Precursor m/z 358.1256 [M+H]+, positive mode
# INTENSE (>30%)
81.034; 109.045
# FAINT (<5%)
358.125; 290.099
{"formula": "C20H17F2NO3", "precursor_ion": "C20H18F2NO3+", "groups": "amide, benzene ring, furan, aryl fluoride", "smiles": "c1(CN(Cc2ccco2)C(=O)COc2ccc(F)cc2)ccc(F)cc1", "instrument": "Bruker timsTOF Pro 2", "collision_energy": "20/40/60 eV combined", "ccs": "183.6"}
